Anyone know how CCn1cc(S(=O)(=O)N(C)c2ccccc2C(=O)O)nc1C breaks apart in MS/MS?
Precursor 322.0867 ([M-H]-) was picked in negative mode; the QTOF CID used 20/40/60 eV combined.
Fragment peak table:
96.0331 [24] 143.9998 [22] [C4H4N2O2S-] 173.0393 [24] [C6H9N2O2S-] 186.1036 [21] 214.1354 [14] 250.0658 [100] [C11H12N3O2S-] 278.0976 [32] [C13H16N3O2S-] 322.0863 [23] [C14H16N3O4S-]
